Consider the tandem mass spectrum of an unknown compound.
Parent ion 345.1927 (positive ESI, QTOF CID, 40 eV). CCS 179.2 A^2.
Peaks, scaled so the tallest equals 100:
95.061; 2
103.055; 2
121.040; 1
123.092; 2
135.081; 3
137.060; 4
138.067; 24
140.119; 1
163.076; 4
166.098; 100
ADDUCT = [M+H]+
PRECURSOR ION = C18H25N4O3+
FRAGMENTS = 166.098 C8H12N3O+; 163.076 C10H11O2+; 138.067 C6H8N3O+; 137.060 C8H9O2+
FORMULA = C18H24N4O3
GROUPS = methoxy; urea; benzene ring; pyrazole
SMILES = CCn1nc(C)c(NC(=O)NC2COc3c(cccc3OC)C2)c1C
